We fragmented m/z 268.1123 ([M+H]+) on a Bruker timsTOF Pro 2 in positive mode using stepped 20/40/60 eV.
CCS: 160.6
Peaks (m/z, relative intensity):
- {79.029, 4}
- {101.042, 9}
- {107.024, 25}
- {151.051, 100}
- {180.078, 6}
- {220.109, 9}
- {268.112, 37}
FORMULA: C12H17N3O2S
GROUPS: amide, thioether, pyrrolidine, imidazole
SMILES: C1COCc2nc(C(=O)N3CCC(SC)C3)cn21
NAME: 1-{5H,6H,8H-imidazo[2,1-c][1,4]oxazine-2-carbonyl}-3-(methylsulfanyl)pyrrolidine
